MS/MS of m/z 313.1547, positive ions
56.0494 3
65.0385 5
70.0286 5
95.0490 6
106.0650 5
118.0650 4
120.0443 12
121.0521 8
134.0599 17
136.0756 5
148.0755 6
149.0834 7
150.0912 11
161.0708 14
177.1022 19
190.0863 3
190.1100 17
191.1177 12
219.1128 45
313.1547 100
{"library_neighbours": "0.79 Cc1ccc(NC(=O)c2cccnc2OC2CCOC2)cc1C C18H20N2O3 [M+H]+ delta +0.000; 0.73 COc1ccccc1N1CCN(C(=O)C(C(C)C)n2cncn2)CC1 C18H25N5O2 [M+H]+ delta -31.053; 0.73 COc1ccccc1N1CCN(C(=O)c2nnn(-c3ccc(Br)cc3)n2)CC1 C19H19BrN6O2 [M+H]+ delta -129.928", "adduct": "[M+H]+", "formula": "C18H20N2O3", "fragments": "219.1128 C12H15N2O2+, 191.1177 C11H15N2O+, 190.1100 C11H14N2O+, 177.1022 C10H13N2O+, 161.0708 C9H9N2O+, 150.0912 C9H12NO+, 134.0599 C8H8NO+, 120.0443 C7H6NO+", "smiles": "COc1ccccc1N1CCN(C(=O)Oc2ccccc2)CC1", "instrument": "Orbitrap ID-X, MSn scans merged into one pseudo-MS2", "collision_energy": "NCE 20/40/45/60 merged"}
